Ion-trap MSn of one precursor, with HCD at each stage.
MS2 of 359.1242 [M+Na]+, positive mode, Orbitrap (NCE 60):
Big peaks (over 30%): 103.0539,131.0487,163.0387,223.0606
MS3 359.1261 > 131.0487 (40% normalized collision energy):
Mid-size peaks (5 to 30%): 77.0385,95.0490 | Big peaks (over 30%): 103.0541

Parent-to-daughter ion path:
C21H20NaO4+ -(C12H13NaO3)-> C9H7O+
Which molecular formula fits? C21H20O4. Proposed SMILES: COc1cc2c(c3c1C(=O)CC(c1ccccc1)O3)C1C(O2)C1(C)C.
